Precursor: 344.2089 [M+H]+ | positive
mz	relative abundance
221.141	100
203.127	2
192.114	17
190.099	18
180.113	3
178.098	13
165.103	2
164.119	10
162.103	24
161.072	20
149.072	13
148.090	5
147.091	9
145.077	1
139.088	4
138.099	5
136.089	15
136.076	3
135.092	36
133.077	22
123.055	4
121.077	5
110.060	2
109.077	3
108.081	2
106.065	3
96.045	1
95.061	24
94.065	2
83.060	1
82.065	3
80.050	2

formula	C18H25N5O2
fragments	221.141 C11H17N4O+, 162.103 C9H12N3+, 135.092 C8H11N2+, 133.077 C8H9N2+, 95.061 C5H7N2+
smiles	c1c(C2CN(Cc3noc4c3CCCC4)CC2C(=O)NC)cnn1C
instrument	Bruker timsTOF Pro 2
collision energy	40 eV
ccs	188.4
